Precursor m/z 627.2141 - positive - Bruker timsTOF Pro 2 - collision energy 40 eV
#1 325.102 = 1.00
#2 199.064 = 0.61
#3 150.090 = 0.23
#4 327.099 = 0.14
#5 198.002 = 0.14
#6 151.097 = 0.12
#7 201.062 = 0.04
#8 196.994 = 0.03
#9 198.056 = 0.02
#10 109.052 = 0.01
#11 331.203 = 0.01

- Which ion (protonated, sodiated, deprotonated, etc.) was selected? [2M+Na]+
- Exact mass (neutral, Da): 302.1123
- What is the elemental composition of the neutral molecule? C13H22N2O2S2
- Anyone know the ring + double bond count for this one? 4
- Give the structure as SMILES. CCc1nc(CS(=O)C(C)C(=O)NCC(C)C)cs1
- Known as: 2-[(2-ethyl-1,3-thiazol-4-yl)methanesulfinyl]-N-(2-methylpropyl)propanamide
